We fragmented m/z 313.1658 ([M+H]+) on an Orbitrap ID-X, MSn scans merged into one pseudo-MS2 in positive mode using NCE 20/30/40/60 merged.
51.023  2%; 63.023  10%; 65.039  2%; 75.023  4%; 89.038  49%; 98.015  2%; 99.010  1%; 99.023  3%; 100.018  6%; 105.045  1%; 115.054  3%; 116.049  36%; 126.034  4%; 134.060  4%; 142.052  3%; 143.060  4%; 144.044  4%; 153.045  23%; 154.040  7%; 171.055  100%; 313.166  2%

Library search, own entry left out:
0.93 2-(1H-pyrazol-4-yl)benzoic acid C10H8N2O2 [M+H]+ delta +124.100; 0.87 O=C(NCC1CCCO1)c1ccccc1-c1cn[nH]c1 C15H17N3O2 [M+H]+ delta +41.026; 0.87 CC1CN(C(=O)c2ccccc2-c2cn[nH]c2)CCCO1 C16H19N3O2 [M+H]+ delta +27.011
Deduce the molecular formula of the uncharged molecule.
C17H20N4O2
Key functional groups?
amide, benzene ring, piperidine, pyrazole
Identify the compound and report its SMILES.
CC(=O)N1CCC(NC(=O)c2ccccc2-c2cn[nH]c2)CC1
